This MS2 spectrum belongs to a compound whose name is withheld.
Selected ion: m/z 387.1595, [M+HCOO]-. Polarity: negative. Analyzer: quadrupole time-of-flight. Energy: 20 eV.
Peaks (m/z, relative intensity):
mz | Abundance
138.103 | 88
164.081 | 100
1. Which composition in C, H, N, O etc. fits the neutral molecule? C17H19FN6O
2. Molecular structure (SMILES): Cc1cc(CC(C)NC(=O)Nc2cnn(-c3ccccc3F)c2)n[nH]1
3. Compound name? 1-[1-(2-fluorophenyl)-1H-pyrazol-4-yl]-3-[1-(5-methyl-1H-pyrazol-3-yl)propan-2-yl]urea
